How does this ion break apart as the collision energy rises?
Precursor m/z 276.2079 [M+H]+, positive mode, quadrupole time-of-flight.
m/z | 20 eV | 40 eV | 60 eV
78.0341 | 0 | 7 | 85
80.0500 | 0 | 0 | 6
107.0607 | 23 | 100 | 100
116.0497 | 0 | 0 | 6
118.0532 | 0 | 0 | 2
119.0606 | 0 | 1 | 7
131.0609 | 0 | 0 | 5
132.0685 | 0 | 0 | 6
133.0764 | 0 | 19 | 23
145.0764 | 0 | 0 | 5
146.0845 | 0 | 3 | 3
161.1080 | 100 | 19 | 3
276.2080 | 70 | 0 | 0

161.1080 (C10H13N2+) is most intense at low collision energy but is overtaken by 107.0607 (C6H7N2+) at high collision energy.
What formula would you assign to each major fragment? 161.1080 C10H13N2+; 133.0764 C8H9N2+; 107.0607 C6H7N2+; 78.0341 C5H4N+. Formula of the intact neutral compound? C16H25N3O. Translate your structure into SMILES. OC1CCCCC1NC1CCN(c2ccccn2)CC1.
